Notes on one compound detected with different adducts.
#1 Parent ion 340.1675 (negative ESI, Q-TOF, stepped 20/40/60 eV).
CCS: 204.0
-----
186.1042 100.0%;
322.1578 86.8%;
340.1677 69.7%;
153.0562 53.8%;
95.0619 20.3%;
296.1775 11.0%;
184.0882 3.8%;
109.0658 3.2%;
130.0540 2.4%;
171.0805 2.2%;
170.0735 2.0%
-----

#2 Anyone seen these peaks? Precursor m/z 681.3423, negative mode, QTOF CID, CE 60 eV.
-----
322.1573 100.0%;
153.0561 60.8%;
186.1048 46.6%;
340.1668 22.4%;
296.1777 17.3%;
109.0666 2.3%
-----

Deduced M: 341.1748 from 340.1675 as [M-H]-; 341.1748 from 681.3423 as [2M-H]-.
Question: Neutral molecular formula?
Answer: C19H23N3O3
Question: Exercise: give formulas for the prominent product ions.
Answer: from the [2M-H]- precursor, 340.1668 C19H22N3O3-; 322.1573 C19H20N3O2-; 296.1777 C18H22N3O-; 186.1048 C11H12N3-; 153.0561 C8H9O3-
Question: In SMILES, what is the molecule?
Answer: Cc1cc(C)n(-c2cccc(NC(=O)C3CCC(C(=O)O)CC3)c2)n1
